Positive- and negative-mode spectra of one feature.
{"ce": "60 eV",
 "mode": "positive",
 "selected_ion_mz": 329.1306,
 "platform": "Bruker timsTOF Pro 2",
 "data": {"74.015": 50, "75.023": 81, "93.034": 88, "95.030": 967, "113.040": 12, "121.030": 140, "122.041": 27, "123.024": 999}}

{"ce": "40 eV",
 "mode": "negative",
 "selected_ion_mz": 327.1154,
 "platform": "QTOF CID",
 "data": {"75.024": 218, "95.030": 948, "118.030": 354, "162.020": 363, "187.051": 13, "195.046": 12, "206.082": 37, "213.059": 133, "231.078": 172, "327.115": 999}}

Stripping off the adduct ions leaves 328.1233 from 329.1306 as [M+H]+; 328.1227 from 327.1154 as [M-H]-.
1. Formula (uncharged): C18H17FN2O3
2. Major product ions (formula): from the [M+H]+ precursor, 123.024 C7H4FO+, 95.030 C6H4F+, 75.023 C6H3+, 74.015 C6H2+
3. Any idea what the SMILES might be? O=C(Nc1ccc(C(=O)N2CCOCC2)cc1)c1cccc(F)c1
